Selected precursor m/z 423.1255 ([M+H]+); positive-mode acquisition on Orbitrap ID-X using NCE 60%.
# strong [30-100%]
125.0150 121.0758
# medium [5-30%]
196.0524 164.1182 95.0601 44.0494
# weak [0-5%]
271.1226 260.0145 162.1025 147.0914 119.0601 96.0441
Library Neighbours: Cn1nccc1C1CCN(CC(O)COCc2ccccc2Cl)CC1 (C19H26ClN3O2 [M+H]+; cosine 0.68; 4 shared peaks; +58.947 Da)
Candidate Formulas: C19H23ClN4O3S (+0.7 ppm), C21H20F2O7 (+1.2 ppm), C11H21F3N6O6S (-3.1 ppm); 124 CHNOPSFCl formulas within 5 ppm
Formula: C19H23ClN4O3S
Precursor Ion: C19H24ClN4O3S+
Fragments: 196.0524 C10H11ClNO+, 164.1182 C9H14N3+, 125.0150 C7H6Cl+, 121.0758 C7H9N2+, 95.0601 C5H7N2+, 44.0494 C2H6N+
Diagnostic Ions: 125.0150 = chlorobenzyl
Groups: amide; sulfonamide; benzene ring; pyridine; piperazine; aryl chloride
Smiles: O=C(Cc1ccccc1Cl)NCCS(=O)(=O)N1CCN(c2ccccn2)CC1
